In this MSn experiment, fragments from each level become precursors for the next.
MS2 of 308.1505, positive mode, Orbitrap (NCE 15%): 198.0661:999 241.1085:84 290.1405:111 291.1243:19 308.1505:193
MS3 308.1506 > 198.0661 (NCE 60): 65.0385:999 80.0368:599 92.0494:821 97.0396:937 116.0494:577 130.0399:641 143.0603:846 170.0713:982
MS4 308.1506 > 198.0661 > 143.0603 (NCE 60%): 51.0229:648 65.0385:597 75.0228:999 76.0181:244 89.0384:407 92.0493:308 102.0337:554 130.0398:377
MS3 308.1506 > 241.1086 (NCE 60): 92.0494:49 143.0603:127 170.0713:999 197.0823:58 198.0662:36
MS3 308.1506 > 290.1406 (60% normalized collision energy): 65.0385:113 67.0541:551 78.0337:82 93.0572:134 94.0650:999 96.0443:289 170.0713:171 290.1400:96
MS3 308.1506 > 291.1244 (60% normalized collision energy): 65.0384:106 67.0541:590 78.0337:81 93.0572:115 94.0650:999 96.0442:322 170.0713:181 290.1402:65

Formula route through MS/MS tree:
C17H18N5O+ -(C6H10N2)-> C11H8N3O+ -(C2HNO)-> C9H7N2+
C17H18N5O+ -(C4H5N)-> C13H13N4O+
C17H18N5O+ -(H2O)-> C17H16N5+
C17H18N5O+ -(H3N)-> C17H15N4O+
Q: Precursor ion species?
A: [M+H]+
Q: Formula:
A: C17H17N5O
Q: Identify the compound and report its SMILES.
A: n1(CCNC(=O)c2cccc(Nc3ncccn3)c2)cccc1
